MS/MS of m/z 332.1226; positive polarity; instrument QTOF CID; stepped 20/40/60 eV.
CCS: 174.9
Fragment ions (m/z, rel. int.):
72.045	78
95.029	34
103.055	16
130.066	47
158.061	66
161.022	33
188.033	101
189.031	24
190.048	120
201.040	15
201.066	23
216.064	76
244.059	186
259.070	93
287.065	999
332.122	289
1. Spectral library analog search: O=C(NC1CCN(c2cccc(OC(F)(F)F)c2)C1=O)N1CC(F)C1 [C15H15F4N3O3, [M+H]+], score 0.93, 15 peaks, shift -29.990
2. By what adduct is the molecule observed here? [M+H]+
3. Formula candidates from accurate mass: C16H20ClF2NO2 (+0.8 ppm), C10H18N7O4P (-1.4 ppm), C14H16F3N3O3 (+2.9 ppm), C14H19F2N3O2S (-3.9 ppm); 57 CHNOPSFCl formulas within 10 ppm
4. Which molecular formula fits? C14H16F3N3O3
5. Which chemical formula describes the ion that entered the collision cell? C14H17F3N3O3+
6. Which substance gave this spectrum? 3,3-dimethyl-1-{2-oxo-1-[3-(trifluoromethoxy)phenyl]pyrrolidin-3-yl}urea
7. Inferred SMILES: CN(C)C(=O)NC1CCN(c2cccc(OC(F)(F)F)c2)C1=O
